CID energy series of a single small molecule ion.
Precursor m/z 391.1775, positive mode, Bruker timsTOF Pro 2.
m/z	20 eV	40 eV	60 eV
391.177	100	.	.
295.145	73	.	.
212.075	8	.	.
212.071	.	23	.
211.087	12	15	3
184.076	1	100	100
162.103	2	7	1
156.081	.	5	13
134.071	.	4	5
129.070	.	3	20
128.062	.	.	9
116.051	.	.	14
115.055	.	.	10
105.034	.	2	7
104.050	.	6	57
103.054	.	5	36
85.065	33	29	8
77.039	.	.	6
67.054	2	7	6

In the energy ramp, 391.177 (C22H23N4O3+) starts as the base peak and 184.076 (C12H10NO+) ends as it.
Ionization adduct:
[M+H]+
Empirical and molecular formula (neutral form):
C22H22N4O3
Give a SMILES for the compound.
O=C(c1nc(-c2ccccc2)oc1C1CC1)N(CC1CCCO1)c1ccnnc1
